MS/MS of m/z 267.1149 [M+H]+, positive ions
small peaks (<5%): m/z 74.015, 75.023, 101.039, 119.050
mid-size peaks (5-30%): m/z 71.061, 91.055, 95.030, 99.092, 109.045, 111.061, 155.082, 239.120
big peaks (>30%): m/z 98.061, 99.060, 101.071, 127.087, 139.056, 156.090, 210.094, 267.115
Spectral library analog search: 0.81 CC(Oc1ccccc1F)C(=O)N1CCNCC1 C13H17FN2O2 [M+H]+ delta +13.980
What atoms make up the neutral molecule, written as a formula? C13H15FN2O3
Major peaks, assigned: 210.094 C11H13FNO2+; 139.056 C8H8FO+; 127.087 C6H11N2O+; 99.060 C6H8F+; 98.061 C5H8NO+
Best-matching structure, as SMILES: CC(Oc1cccc(F)c1)C(=O)N1CCNC(=O)C1
MS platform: Bruker timsTOF Pro 2
CE: 20/40/60 eV combined
CCS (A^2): 162.2
